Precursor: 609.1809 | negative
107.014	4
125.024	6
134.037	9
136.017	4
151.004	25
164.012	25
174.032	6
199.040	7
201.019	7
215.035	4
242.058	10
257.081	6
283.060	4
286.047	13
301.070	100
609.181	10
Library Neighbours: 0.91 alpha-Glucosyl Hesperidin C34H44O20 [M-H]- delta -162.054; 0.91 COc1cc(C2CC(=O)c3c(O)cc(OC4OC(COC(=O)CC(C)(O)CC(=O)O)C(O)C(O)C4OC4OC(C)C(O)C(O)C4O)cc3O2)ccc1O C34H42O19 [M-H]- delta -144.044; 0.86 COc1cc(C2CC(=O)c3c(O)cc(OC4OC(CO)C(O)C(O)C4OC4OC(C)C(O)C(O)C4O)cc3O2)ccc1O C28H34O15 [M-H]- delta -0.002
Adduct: [M-H]-
Neutral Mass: 610.1898
Candidate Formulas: C28H36ClF5N2OS2 (+0.7 ppm), C34H31F4O4P (-2.3 ppm), C28H34O15 (-2.6 ppm), C25H31FN6O9S (+4.0 ppm); 451 CHNOPSFCl formulas within 5 ppm
Formula: C28H34O15
Fragments: 301.070 C16H13O6-, 286.047 C15H10O6-, 242.058 C14H10O4-, 164.012 C8H4O4-, 151.004 C7H3O4-
Class: Phenylpropanoids and polyketides > Flavonoids > Flavonoid glycosides
Np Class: Shikimates and Phenylpropanoids / Flavonoids / Flavanones
Smiles: COc1ccc(C2CC(=O)c3c(O)cc(OC4OC(CO)C(O)C(O)C4OC4OC(C)C(O)C(O)C4O)cc3O2)cc1O
Name: Neohesperidin
Main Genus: Citrus
Instrument: Orbitrap ID-X
Collision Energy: merged NCE 20/45/60
